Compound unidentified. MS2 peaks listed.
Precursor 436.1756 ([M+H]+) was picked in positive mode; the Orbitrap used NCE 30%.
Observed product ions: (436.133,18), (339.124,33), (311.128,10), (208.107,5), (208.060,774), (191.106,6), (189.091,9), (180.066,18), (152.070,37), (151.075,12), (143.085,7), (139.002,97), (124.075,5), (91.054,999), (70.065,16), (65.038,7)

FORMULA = C25H25NO6
SMILES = COc1ccc(C2CCCN2C(=O)c2cc(=O)c(OCc3ccccc3)co2)c(OC)c1
